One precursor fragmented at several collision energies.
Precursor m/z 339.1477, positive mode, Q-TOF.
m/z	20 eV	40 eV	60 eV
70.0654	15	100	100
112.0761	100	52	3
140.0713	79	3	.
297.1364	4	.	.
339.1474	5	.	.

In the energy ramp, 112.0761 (C6H10NO+) starts as the base peak and 70.0654 (C4H8N+) ends as it.
adduct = [M+H]+
formula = C17H23ClN2O3
smiles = CC(=O)N1CCCC1C(=O)NCCc1cc(Cl)ccc1OCC
name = 1-acetyl-N-[2-(5-chloro-2-ethoxyphenyl)ethyl]pyrrolidine-2-carboxamide
